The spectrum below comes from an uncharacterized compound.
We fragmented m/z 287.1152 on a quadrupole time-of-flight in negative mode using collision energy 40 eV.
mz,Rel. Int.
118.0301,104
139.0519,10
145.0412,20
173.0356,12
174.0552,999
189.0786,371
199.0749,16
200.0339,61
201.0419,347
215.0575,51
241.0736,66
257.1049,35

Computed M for [M-H]-: 287.1152 + 1.0073 = 288.1225
28 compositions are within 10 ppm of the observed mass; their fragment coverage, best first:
C14H16N4O3 +0.8 ppm, 100%
C8H17N8O2P +4.4 ppm, 100%
C12H15F3N4O +9.3 ppm, 99%
Coverage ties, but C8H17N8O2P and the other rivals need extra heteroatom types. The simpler C14H16N4O3 is right (+0.8 ppm; RDBE 9).
Fragment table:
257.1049 C13H13N4O2-, loss of formaldehyde (CH2O)
241.0736 C12H9N4O2-, loss of C2H6O
215.0575 C10H7N4O2-, loss of C4H8O
201.0419 C9H5N4O2-, loss of C5H10O
189.0786 C9H9N4O-, loss of C5H6O2
Give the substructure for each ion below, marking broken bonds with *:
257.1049 *c1ccccc1-c1nnc(NC(=O)C2CCOC2)[nH]1
215.0575 *C(=O)Nc1nnc(-c2ccccc2OC)[nH]1
201.0419 *Oc1ccccc1-c1nnc(NC(*)=O)[nH]1
189.0786 *Nc1nnc(-c2ccccc2OC)[nH]1
Compound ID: (3R)-N-[5-(2-methoxyphenyl)-4H-1,2,4-triazol-3-yl]oxolane-3-carboxamide; molecular formula C14H16N4O3; SMILES COc1ccccc1-c1nnc(NC(=O)C2CCOC2)[nH]1
Exact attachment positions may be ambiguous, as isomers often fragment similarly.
